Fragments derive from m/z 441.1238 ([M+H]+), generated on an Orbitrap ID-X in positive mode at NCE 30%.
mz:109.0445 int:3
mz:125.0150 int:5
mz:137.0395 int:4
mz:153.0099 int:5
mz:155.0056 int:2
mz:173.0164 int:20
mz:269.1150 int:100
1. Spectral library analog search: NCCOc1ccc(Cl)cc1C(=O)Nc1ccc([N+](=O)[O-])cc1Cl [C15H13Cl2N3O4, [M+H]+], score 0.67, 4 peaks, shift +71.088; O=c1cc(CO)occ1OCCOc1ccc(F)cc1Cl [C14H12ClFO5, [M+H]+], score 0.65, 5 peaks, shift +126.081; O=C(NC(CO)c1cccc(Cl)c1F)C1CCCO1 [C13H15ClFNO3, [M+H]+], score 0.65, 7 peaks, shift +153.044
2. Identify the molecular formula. C21H18ClFN6O2
3. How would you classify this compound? Organoheterocyclic compounds > Diazines > Pyrimidines and pyrimidine derivatives
4. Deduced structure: Cn1nccc1Nc1nccc(-c2ccn(C(CO)c3ccc(Cl)c(F)c3)c(=O)c2)n1
5. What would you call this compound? Ravoxertinib
